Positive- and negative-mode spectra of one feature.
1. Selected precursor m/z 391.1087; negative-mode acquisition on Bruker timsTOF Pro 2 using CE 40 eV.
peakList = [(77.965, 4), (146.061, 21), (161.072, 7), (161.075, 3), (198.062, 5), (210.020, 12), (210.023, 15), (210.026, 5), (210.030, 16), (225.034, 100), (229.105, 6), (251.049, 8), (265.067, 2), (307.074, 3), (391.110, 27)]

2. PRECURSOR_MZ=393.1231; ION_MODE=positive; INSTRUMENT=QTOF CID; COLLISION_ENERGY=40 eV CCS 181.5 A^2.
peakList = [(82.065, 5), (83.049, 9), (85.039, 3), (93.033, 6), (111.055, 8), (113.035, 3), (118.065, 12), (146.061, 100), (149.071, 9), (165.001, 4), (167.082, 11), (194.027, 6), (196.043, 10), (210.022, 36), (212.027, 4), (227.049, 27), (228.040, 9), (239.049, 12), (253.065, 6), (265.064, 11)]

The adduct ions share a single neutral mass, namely 392.1160 from 391.1087 as [M-H]-, 392.1158 from 393.1231 as [M+H]+.
{"formula": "C17H20N4O5S", "fragments": "from the [M-H]- precursor, 251.049 C11H11N2O3S-; 210.023 C9H8NO3S-; 146.061 C9H8NO-; 77.965 NO2S-", "smiles": "c1cc2c(cc1S(=O)(=O)NCC1CCC(c3nc(C)no3)O1)C(=O)NCC2"}
